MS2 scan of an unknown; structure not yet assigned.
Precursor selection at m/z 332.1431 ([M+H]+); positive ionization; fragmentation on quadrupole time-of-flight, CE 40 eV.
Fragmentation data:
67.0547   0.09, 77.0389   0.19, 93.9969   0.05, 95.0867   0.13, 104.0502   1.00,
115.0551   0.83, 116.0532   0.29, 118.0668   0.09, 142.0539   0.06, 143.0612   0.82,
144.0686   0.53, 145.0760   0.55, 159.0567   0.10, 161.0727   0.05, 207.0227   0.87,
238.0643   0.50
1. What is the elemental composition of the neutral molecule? C17H21N3O2S
2. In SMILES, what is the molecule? c1(S(=O)(=O)N(C)C(C2CC2)C2CC2)cnn(-c2ccccc2)c1
